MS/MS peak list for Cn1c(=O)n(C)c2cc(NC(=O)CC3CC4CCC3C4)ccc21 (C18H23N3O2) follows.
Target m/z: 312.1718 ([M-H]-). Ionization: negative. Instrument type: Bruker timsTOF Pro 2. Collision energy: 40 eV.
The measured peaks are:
135.082 2 C9H11O-
161.060 52
173.023 2
176.083 21 C9H10N3O-
188.047 100 C9H6N3O2-
297.150 8 C17H19N3O2-
312.173 30 C18H22N3O2-
CCS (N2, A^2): 186.9
